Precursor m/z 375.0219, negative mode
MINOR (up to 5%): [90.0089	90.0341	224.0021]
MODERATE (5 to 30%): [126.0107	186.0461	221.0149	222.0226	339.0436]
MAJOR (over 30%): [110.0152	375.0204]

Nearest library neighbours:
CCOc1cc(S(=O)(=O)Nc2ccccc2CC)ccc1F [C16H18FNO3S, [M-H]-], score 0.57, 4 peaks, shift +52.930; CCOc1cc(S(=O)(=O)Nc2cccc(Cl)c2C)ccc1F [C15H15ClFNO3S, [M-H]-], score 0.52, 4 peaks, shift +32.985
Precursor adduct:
[M-H]-
Formula:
C17H11Cl2FN4O
Structure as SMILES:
N(c1ccc(C(=O)Nc2ccccc2Cl)cc1)c1nc(Cl)ncc1F
Instrument:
Orbitrap ID-X
Which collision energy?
NCE 20/45/60 merged
